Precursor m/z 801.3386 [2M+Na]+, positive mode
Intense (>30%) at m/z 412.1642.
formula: C23H23N3O3
fragments: 412.1642 C23H23N3NaO3+
instrument: Bruker timsTOF Pro 2
collision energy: 60 eV
ccs: 279.6
